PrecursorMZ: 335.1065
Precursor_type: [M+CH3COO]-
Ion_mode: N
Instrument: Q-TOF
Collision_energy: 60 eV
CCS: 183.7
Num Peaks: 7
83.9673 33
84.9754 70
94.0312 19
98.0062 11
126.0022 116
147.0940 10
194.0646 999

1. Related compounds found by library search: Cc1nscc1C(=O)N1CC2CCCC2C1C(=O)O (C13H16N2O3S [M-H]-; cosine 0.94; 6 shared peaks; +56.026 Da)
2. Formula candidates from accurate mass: C11H20ClF3S (0.0 ppm), C11H14F2N2O4 (+1.8 ppm), C14H16N2O2S (-2.2 ppm), C6H15ClF2N6O2 (+4.9 ppm); 37 CHNOPSFCl formulas within 10 ppm
3. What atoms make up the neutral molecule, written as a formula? C14H16N2O2S
4. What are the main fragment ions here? 194.0646 C10H12NOS-; 126.0022 C5H4NOS-; 84.9754 C3HOS-; 83.9673 C3OS-
5. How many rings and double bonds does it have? 8
6. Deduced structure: O=C1NCCCC1NC(=O)C1CSc2ccccc21
